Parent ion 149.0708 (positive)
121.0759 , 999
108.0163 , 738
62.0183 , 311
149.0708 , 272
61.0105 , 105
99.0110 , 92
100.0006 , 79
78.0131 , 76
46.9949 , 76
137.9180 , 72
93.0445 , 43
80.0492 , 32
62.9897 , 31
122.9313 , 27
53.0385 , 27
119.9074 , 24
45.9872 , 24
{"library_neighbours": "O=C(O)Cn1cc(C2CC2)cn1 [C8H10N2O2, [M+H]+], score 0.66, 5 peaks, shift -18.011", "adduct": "[M+H-H2O]+", "candidate_formulas": "C8H10N2O2 (-0.8 ppm)", "formula": "C8H10N2O2", "precursor_ion": "C8H9N2O+", "fragments": "121.0759 C7H9N2+; 93.0445 C5H5N2+", "rdbe": "5", "groups": "carboxylic acid, pyrimidine", "smiles": "Cc1nccc(CCC(=O)O)n1", "instrument": "Orbitrap ID-X", "collision_energy": "NCE 30"}
